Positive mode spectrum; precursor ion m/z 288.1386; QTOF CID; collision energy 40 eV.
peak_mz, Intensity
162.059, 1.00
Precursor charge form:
[M+H]+
Formulas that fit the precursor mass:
C12H21N3O3S (+3.3 ppm), C11H23ClFNO4 (+4.7 ppm), C8H21N3O8 (-5.4 ppm); 26 CHNOPSFCl formulas within 10 ppm
Predicted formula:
C12H21N3O3S
Deduce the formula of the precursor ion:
C12H22N3O3S+
SMILES:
C1C(N(C)Cc2nc(C(C)(C)C)no2)CCS1(=O)=O
Annotated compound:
3-{[(3-tert-butyl-1,2,4-oxadiazol-5-yl)methyl](methyl)amino}-1lambda6-thiolane-1,1-dione
